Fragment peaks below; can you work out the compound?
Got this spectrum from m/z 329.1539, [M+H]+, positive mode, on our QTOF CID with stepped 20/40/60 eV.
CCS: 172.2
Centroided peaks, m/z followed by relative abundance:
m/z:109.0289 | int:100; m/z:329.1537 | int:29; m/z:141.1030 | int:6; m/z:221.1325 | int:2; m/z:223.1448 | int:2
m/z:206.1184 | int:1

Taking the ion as [M+H]+, the neutral mass is 329.1539 - 1.0073 = 328.1466 Da.
Formula: C15H24N2O4S, +2.9 ppm, RDBE 5 (one of 50 candidates at 10 ppm).
Fragments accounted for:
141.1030 C7H13N2O+, loss of C8H12O3S
109.0289 C6H5O2+, loss of C9H20N2O2S
Which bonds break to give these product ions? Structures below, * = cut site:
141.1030 *NCC1CCCN(C(*)=O)C1
109.0289 *C(=O)c1ccoc1C
Record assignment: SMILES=CC(C)S(=O)(=O)NCC1CCCN(C(=O)c2ccoc2C)C1; formula=C15H24N2O4S
